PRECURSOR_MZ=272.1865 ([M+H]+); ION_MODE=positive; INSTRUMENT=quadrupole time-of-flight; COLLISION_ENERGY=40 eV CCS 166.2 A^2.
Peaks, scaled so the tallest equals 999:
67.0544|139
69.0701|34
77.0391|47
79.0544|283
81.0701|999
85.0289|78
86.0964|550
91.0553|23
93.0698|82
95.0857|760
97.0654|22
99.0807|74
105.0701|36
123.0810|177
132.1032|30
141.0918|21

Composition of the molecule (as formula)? C14H25NO4. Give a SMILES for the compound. CC1CCC(CCC(=O)NC(C(=O)O)C(C)(C)C)O1. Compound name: 3,3-dimethyl-2-[3-(5-methyloxolan-2-yl)propanamido]butanoic acid.
